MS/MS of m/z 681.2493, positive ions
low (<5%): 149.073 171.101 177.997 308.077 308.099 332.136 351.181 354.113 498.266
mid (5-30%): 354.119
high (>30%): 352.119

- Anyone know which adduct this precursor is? [2M+Na]+
- Anyone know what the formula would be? C18H20ClN3O
- Assign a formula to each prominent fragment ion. 352.119 C18H20ClN3NaO+
- From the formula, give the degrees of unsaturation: 10
- Putative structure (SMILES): O=C(c1[nH]nc2c1CCCC2)N1CCCC1c1cccc(Cl)c1
- Which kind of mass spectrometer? Bruker timsTOF Pro 2
- Energy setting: 60 eV
- Collision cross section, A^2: 253.6
